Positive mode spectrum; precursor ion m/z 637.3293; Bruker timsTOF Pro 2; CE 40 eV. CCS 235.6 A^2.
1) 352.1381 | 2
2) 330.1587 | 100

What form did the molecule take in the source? [2M+Na]+. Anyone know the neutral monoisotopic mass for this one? 307.1696. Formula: C16H22FN3O2. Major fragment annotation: 330.1587 C16H22FN3NaO2+.
